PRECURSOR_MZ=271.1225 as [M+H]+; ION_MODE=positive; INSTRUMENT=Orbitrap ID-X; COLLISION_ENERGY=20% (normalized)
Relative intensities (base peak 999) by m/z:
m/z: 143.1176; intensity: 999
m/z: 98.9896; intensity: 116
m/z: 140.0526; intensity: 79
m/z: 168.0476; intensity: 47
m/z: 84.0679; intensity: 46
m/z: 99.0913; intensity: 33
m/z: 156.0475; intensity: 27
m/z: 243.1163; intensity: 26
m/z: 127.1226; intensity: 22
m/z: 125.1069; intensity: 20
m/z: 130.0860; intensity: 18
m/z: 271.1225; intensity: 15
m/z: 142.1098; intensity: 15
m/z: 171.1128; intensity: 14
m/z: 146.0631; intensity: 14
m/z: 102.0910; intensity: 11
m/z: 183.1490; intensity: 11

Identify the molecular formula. C11H18N4O2S. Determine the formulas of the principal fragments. 143.1176 C7H15N2O+, 99.0913 C5H11N2+, 84.0679 C4H8N2+. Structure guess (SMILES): Cc1nnsc1C(=O)N1CCN(CC(C)O)CC1.
